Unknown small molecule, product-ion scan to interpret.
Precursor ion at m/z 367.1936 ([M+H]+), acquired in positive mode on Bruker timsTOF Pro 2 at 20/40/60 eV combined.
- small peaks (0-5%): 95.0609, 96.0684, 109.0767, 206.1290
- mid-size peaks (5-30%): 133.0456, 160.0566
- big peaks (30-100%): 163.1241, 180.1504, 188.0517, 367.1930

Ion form [M+H]+; neutral M computed as 367.1936 - 1.0073 = 366.1863.
Of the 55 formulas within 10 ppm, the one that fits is C21H23FN4O (+2.0 ppm, RDBE 12).
Fragment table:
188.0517 C11H7FNO+, loss of C10H17N3
160.0566 C10H7FN+, loss of C11H17N3O
96.0684 C5H8N2+, loss of C16H16FN2O
95.0609 C5H7N2+, loss of C16H17FN2O
Assigned: 1-[4-(4-fluorophenyl)-1H-pyrrole-3-carbonyl]-4-[(1-methyl-1H-imidazol-2-yl)methyl]piperidine / C21H23FN4O / Cn1ccnc1CC1CCN(C(=O)c2c[nH]cc2-c2ccc(F)cc2)CC1
